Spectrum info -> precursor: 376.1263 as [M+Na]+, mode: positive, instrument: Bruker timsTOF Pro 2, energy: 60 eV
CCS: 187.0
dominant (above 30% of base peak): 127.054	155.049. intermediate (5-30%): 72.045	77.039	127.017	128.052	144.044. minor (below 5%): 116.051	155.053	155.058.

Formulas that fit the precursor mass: C19H19N3O4 (-1.4 ppm), C12H16FN9O3 (+3.0 ppm), C18H24ClNO4 (-6.5 ppm), C16H29Cl2NOS (+6.8 ppm), C17H24FN3S2 (-7.0 ppm); 67 CHNOPSFCl formulas within 10 ppm. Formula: C19H19N3O4. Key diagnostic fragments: 77.039 = phenyl. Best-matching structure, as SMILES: COCc1nc(C2COCCN2C(=O)c2cccc3ccccc23)no1.
